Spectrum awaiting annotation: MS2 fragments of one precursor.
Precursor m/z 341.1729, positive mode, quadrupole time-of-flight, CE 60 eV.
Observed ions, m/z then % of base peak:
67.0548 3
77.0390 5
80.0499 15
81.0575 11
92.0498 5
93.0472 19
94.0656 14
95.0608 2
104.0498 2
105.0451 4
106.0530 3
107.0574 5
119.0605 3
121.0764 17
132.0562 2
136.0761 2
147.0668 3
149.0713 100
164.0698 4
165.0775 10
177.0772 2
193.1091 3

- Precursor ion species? [M+H]+
- Which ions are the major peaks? 165.0775 C7H9N4O+, 149.0713 C8H9N2O+, 121.0764 C7H9N2+, 105.0451 C6H5N2+, 92.0498 C6H6N+
- Deduce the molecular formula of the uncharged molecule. C17H20N6O2
- Report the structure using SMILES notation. CCn1c(C)cc2[nH]nc(NC(=O)c3c4c(nn3C)CCC4)c2c1=O
